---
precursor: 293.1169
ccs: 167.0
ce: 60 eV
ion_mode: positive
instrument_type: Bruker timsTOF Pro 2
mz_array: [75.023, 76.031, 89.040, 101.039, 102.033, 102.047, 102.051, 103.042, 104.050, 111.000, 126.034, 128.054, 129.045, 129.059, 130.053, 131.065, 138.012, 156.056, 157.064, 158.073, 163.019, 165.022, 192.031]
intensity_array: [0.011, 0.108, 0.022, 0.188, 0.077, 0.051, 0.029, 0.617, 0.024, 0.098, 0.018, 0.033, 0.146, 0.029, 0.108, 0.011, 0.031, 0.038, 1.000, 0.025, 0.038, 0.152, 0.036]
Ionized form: [M+H]+. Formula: C14H17ClN4O. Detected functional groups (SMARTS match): alcohol, tertiary amine, benzene ring, aryl chloride. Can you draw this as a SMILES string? OCCC1CN(Cc2ccc(Cl)cc2-n2cncn2)C1.
